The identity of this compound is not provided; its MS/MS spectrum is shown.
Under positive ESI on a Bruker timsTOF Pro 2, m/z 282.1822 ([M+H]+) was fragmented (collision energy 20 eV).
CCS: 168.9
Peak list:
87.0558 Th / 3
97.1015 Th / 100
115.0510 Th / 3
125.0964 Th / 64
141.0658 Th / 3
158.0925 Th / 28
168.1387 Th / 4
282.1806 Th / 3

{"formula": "C14H23N3O3", "rdbe": "5", "groups": "amide, methoxy", "smiles": "COCc1noc(C(C)NC(=O)CC2CCCCC2)n1"}
